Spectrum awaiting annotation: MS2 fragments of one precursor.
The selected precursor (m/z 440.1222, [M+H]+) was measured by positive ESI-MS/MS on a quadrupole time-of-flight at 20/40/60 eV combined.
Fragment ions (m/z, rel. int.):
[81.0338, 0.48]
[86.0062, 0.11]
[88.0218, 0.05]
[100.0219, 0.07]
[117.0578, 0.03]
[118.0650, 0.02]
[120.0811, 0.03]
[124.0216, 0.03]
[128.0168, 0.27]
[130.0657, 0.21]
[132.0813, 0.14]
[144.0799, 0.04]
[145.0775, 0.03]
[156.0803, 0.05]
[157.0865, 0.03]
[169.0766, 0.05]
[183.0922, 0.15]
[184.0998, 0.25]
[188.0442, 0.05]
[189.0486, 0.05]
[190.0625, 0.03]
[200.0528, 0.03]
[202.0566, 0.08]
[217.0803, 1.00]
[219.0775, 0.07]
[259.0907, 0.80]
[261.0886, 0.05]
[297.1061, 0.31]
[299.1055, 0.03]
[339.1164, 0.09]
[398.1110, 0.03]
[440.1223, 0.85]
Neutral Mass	439.1137
Precursor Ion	C21H22N5O2S2+
Fragments	259.0907 C14H15N2OS+; 217.0803 C12H13N2S+; 202.0566 C11H10N2S+; 132.0813 C9H10N+; 130.0657 C9H8N+; 100.0219 C4H6NS+; 86.0062 C3H4NS+; 81.0338 C5H5O+
Formula	C21H21N5O2S2
Rdbe	14
Groups	amide; thioether; benzene ring; furan; thiazole
Smiles	c1coc(Cn2cnnc2SCc2csc(N(C(C)=O)c3ccccc3CC)n2)c1
